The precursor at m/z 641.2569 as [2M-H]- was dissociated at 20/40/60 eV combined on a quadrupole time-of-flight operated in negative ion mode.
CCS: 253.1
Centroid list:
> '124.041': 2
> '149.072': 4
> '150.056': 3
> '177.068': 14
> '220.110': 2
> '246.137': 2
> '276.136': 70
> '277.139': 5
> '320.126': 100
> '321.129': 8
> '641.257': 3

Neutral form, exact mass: 321.1325
What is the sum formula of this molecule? C15H19N3O5
Major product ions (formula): 320.126 C15H18N3O5-, 276.136 C14H18N3O3-, 177.068 C9H9N2O2-, 150.056 C8H8NO2-, 149.072 C8H9N2O-
What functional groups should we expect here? carboxylic acid; amide; furan
Please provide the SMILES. Cc1cc(C(=O)NC(C)c2nc(C(C)(C)C)no2)oc1C(=O)O
